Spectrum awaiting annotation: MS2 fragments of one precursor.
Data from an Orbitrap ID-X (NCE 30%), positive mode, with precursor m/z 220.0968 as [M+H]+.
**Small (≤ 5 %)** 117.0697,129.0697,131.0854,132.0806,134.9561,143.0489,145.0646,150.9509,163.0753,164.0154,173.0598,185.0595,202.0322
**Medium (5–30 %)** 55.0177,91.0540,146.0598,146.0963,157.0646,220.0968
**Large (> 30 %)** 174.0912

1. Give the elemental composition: C12H13NO3
2. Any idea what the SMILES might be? O=C1CCC(C(=O)O)(c2ccccc2)CN1
